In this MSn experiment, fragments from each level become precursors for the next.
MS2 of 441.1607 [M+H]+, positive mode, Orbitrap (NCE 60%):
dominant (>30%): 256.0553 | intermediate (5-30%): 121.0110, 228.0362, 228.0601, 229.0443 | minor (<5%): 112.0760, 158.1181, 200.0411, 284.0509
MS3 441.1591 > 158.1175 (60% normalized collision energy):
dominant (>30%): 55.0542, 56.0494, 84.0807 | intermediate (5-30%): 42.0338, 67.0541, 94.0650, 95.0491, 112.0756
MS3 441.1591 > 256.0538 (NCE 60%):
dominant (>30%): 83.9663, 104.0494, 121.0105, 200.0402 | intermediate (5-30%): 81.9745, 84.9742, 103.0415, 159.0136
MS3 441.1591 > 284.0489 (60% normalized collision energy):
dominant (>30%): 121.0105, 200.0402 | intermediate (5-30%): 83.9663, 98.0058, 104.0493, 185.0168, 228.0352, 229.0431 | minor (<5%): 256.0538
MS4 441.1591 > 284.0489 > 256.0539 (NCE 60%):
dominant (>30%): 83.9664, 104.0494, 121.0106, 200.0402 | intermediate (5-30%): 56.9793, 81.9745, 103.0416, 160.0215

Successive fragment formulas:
C22H25N4O4S+ -(C14H9N3O2S)-> C8H16NO2+
C22H25N4O4S+ -(C9H15NO3)-> C13H10N3OS+
C22H25N4O4S+ -(C8H15NO2)-> C14H10N3O2S+ -(CO)-> C13H10N3OS+
{"formula": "C22H24N4O4S", "smiles": "CCOC(=O)C1CCN(C(=O)Cn2nc(C)c3sc(-c4ccccc4)nc3c2=O)CC1", "name": "ETHYL 1-(2-{7-METHYL-4-OXO-2-PHENYL-4H,5H-[1,3]THIAZOLO[4,5-D]PYRIDAZIN-5-YL}ACETYL)PIPERIDINE-4-CARBOXYLATE"}
